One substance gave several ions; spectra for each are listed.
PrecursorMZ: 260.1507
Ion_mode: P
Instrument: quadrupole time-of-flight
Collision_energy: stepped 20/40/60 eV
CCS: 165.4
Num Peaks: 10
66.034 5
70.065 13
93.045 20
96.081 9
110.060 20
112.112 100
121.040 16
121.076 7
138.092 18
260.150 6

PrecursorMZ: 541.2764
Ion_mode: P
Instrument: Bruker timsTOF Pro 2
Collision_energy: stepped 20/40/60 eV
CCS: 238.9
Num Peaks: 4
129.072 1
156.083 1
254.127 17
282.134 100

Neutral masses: 259.1434 from 260.1507 as [M+H]+; 259.1436 from 541.2764 as [2M+Na]+.
Question: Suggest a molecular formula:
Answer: C13H17N5O
Question: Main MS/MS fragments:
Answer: from the [2M+Na]+ precursor, 282.134 C13H17N5NaO+
Question: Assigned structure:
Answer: CC1CC(C)CCN1C(=O)c1ccc2nnnn2c1
Question: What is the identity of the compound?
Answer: 2,4-dimethyl-1-{[1,2,3,4]tetrazolo[1,5-a]pyridine-6-carbonyl}piperidine
